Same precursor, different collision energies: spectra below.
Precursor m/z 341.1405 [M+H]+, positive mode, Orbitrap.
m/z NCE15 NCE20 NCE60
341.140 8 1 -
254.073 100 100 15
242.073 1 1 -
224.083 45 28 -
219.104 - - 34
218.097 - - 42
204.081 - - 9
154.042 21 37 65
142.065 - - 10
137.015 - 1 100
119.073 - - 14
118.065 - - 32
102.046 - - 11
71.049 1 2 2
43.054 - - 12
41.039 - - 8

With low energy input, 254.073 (C16H13ClN+) is the prominent product ion; with high energy input, 137.015 (C8H6Cl+) is.
{"formula": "C20H21ClN2O", "smiles": "Clc1ccccc1C(CNC(=O)C(C)C)c1c[nH]c2ccccc12"}
